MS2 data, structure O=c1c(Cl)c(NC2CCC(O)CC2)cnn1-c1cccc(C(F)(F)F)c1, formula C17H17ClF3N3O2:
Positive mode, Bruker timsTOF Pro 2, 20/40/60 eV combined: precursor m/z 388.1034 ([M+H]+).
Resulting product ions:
79.0547 0.054
81.0705 0.103
140.0312 0.047
145.0265 0.038
160.0373 0.055
172.0375 0.041
179.0546 0.077
250.0185 0.034
270.0245 0.520
290.0310 0.595
388.1045 1.000
